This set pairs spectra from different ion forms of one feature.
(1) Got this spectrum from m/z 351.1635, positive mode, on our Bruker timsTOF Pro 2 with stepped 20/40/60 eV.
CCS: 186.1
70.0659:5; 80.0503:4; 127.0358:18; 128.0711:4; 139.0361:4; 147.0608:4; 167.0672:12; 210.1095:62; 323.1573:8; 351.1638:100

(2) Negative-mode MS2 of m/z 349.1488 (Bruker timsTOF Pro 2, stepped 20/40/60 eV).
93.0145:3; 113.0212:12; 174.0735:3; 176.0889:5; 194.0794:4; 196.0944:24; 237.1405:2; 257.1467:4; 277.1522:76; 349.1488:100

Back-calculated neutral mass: 350.1562 from 351.1635 as [M+H]+; 350.1561 from 349.1488 as [M-H]-.
Question: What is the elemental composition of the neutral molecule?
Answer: C17H20F2N4O2
Question: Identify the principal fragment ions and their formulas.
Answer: from the [M-H]- precursor, 196.0944 C11H12F2N-; 194.0794 C11H10F2N-; 113.0212 C6H3F2-; 93.0145 C6H2F-
Question: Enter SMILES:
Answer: c1(C2CCN(CCc3cn(CC(=O)O)nn3)CC2)cccc(F)c1F
